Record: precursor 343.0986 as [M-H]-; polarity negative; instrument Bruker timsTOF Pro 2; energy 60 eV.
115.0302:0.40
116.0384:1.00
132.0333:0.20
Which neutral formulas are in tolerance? C15H16N6O2S (+1.0 ppm), C12H20N6O2S2 (-8.8 ppm), C10H14F2N10S (-9.6 ppm); 93 CHNOPSFCl formulas within 10 ppm
Formula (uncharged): C15H16N6O2S
Going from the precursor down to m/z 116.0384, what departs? C8H11N4O2S
Moieties: sulfonamide; pyridine
Connectivity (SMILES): O=S(=O)(c1c[nH]c2ncccc12)N1CCn2c(nnc2C2CC2)C1
Title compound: 3-cyclopropyl-7-{1H-pyrrolo[2,3-b]pyridine-3-sulfonyl}-5H,6H,7H,8H-[1,2,4]triazolo[4,3-a]pyrazine
